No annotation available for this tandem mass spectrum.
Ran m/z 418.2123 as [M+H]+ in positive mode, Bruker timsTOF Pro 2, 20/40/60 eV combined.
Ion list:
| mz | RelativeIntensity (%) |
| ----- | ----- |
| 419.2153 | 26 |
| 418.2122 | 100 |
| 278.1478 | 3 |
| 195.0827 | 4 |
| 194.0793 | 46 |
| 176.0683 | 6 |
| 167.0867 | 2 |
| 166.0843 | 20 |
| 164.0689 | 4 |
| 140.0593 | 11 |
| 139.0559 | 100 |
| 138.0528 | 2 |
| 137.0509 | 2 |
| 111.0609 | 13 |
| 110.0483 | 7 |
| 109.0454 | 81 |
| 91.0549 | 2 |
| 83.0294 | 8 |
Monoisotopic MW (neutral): 417.2039. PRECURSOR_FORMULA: C20H28F4N3O2+. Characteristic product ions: 109.0454 = fluorobenzyl. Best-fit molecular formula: C20H27F4N3O2. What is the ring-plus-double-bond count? 7. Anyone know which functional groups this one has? amide, methoxy, tertiary amine, benzene ring, piperidine, piperazine, trifluoromethyl. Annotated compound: 1-[(5-fluoro-2-methoxyphenyl)methyl]-4-[1-(2,2,2-trifluoroethyl)piperidine-4-carbonyl]piperazine. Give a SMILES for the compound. COc1ccc(F)cc1CN1CCN(C(=O)C2CCN(CC(F)(F)F)CC2)CC1.
